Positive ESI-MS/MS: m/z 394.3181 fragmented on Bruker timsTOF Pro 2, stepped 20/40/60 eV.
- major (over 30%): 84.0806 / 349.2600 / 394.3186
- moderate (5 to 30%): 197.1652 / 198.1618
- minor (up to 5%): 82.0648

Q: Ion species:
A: [M+H]+
Q: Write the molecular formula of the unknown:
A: C21H39N5O2
Q: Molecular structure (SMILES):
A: CN1CCCC1C(=O)N1CCN(C(=O)NCC2(N(C)C)CCCCCC2)CC1
Q: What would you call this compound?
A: N-{[1-(dimethylamino)cycloheptyl]methyl}-4-(1-methylpyrrolidine-2-carbonyl)piperazine-1-carboxamide
